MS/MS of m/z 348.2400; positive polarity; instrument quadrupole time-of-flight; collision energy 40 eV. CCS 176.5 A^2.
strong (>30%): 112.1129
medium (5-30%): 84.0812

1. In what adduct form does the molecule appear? [M+H]+
2. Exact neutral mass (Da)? 347.2321
3. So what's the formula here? C18H29N5O2
4. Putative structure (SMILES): n1c(C2CN(C(=O)C3CCCCN3CC)CCO2)ccnc1N(C)C
